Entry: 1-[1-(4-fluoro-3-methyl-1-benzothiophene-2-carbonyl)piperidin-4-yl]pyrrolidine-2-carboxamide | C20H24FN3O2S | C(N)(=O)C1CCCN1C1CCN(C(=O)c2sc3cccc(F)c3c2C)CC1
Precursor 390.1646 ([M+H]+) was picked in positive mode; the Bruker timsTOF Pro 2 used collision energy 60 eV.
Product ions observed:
above 30% of base peak: 165.018 [C9H6FS+], 193.013 [C10H6FOS+]
5-30%: 110.097 [C7H12N+], 145.011
CCS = 197.7
